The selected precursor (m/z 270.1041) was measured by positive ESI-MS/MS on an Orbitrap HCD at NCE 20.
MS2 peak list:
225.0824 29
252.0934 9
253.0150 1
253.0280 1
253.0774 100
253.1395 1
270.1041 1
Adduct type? [M+H]+
Which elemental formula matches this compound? C15H12FN3O
Top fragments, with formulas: 253.0774 C15H10FN2O+; 252.0934 C15H11FN3+; 225.0824 C14H10FN2+
Mass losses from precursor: H3N (ammonia) to 253.0774, H2O (water) to 252.0934, CH3NO (formamide (or NH3 + CO)) to 225.0824
What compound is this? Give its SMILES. NC1N=C(c2ccccc2)c2cccc(F)c2NC1=O
